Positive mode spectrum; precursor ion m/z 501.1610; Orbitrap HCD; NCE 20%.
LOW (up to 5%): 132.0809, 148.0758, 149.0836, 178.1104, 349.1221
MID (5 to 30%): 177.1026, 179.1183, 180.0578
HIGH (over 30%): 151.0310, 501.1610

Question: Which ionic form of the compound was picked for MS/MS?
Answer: [M+H]+
Question: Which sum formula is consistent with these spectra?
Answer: C26H29ClN2O4S
Question: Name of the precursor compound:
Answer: kn-93
Question: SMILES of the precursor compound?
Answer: COc1ccc(S(=O)(=O)N(CCO)c2ccccc2CN(C)CC=Cc2ccc(Cl)cc2)cc1
